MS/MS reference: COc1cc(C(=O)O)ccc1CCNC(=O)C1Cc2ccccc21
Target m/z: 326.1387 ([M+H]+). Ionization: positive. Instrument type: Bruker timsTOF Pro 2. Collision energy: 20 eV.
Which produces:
ion at 105.071, 80
ion at 160.076, 123
ion at 161.065, 184
ion at 176.071, 84
ion at 179.071, 699
ion at 194.082, 453
ion at 222.080, 77
ion at 281.119, 106
ion at 298.144, 1000
ion at 308.129, 88
ion at 309.117, 91
ion at 326.140, 220
